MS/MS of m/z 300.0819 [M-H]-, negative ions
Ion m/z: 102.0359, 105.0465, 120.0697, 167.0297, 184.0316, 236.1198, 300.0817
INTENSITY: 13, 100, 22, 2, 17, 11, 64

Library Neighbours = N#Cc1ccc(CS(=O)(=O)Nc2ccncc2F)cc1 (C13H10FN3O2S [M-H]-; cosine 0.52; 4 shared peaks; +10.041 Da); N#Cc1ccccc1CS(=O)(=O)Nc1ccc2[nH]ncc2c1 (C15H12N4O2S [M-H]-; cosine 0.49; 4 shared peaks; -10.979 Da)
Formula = C15H15N3O2S
Fragments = 120.0697 C7H8N2-, 105.0465 C6H5N2-, 102.0359 C7H4N-
Smiles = O=S(=O)(Cc1ccc(C#N)cc1)Nc1cc(C)cc(C)n1
Name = 1-(4-cyanophenyl)-N-(4,6-dimethylpyridin-2-yl)methanesulfonamide
Instrument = Bruker timsTOF Pro 2
Collision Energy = stepped 20/40/60 eV
Ccs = 171.1
